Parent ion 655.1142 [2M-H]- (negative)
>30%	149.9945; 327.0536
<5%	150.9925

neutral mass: 328.0606
formula: C13H11F3N4OS
fragments: 327.0536 C13H10F3N4OS-; 149.9945 C3H2F2N3S-
smiles: O=C(Nc1nnc(C(F)F)s1)NC1CC1c1ccc(F)cc1
name: 1-[5-(difluoromethyl)-1,3,4-thiadiazol-2-yl]-3-[(1R,2S)-2-(4-fluorophenyl)cyclopropyl]urea
instrument: Bruker timsTOF Pro 2
collision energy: 40 eV
ccs: 255.0
